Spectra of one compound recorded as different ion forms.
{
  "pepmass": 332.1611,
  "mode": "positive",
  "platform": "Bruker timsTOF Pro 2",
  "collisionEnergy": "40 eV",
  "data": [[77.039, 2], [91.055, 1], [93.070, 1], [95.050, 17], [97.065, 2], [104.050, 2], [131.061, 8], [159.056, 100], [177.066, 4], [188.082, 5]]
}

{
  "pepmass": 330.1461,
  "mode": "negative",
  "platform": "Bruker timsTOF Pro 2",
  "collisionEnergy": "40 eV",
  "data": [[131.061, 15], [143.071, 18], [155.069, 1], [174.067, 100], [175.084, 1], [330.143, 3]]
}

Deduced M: 331.1538 from 332.1611 as [M+H]+; 331.1534 from 330.1461 as [M-H]-.
Question: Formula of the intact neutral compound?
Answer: C17H21N3O4
Question: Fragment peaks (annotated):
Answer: from the [M-H]- precursor, 174.067 C9H8N3O-, 143.071 C7H11O3-, 131.061 C8H7N2-
Question: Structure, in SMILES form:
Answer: Cc1ccn2cc(C(=O)NCC(C(=O)O)C3CCOCC3)nc2c1
